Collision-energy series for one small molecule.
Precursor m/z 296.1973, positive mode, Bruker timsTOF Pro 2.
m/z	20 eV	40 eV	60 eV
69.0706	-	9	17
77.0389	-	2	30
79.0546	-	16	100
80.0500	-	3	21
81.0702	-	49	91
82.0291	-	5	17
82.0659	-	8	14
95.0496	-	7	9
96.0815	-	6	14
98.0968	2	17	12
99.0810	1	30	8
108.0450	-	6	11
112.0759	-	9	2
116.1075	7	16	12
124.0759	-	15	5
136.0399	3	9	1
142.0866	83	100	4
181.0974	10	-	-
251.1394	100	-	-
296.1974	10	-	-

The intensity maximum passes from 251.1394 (C13H19N2O3+) at low energy to 79.0546 (C6H7+) at high energy.
adduct: [M+H]+
fragments: 251.1394 C13H19N2O3+; 181.0974 C9H13N2O2+; 142.0866 C7H12NO2+; 124.0759 C7H10NO+; 116.1075 C6H14NO+; 108.0450 C6H6NO+; 99.0810 C6H11O+; 98.0968 C6H12N+
formula: C15H25N3O3
smiles: CN(C)C(CNC(=O)N1CCC(CO)CC1)c1ccco1
